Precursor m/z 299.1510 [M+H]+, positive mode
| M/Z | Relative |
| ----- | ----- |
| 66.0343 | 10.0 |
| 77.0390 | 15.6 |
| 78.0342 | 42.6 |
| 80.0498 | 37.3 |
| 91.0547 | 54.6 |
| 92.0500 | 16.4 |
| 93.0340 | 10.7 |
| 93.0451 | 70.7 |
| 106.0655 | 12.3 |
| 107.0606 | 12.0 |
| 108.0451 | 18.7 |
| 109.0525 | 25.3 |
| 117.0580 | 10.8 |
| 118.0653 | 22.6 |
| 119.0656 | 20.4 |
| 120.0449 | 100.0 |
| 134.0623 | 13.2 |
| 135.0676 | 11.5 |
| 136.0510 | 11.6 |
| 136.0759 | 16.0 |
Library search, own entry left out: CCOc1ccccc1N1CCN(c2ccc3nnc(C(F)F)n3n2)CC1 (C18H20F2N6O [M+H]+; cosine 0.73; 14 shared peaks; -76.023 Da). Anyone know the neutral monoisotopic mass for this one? 298.1430. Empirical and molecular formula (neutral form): C16H18N4O2. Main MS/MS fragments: 120.0449 C7H6NO+, 91.0547 C7H7+, 78.0342 C5H4N+. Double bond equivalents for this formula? 10. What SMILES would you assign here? CCOc1ccccc1NCCn1nc2ccccn2c1=O. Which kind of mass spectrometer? Bruker timsTOF Pro 2. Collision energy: 60 eV. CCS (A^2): 169.8.
